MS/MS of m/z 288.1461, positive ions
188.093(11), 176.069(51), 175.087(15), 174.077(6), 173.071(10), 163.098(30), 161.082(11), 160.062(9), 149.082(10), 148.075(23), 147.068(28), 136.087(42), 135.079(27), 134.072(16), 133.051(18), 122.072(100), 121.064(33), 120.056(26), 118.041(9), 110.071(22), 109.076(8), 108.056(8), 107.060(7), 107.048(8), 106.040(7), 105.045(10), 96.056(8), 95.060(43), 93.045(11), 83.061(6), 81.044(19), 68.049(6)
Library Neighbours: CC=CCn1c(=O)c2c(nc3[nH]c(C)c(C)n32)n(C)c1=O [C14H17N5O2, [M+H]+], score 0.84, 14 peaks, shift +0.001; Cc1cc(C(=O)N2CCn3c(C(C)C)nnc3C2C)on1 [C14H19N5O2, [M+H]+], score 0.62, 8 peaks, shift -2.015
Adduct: [M+H]+
Neutral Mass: 287.1382
Candidate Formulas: C14H17N5O2 (+2.1 ppm), C12H22N3O3P (-3.7 ppm), C10H23ClFN3O3 (-8.3 ppm), C11H21N5O2S (-9.7 ppm); 19 CHNOPSFCl formulas within 10 ppm
Formula: C14H17N5O2
Smiles: CC=CCn1c(=O)c2c(nc3n(C)c(C)cn23)n(C)c1=O
Name: 3-(but-2-en-1-yl)-1,7,8-trimethyl-1H,2H,3H,4H,8H-imidazo[1,2-g]purine-2,4-dione
Instrument: Bruker timsTOF Pro 2
Collision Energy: 60 eV
Ccs: 163.7
